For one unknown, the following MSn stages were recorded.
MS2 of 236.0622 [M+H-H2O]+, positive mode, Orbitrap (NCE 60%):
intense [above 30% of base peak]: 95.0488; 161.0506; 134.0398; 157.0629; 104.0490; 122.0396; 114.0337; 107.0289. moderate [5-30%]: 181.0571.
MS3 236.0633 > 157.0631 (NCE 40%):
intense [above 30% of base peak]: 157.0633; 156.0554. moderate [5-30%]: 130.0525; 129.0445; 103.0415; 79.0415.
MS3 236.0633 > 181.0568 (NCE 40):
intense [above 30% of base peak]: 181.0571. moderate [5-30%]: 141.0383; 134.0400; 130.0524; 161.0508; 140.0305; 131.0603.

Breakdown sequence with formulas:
C11H8F2N3O+ -(C2HF2O)-> C9H7N3+
C11H8F2N3O+ -(C2HNO)-> C9H7F2N2+
FORMULA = C11H9F2N3O2
SMILES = O=C(O)c1cnn2c(C(F)F)cc(C3CC3)nc12
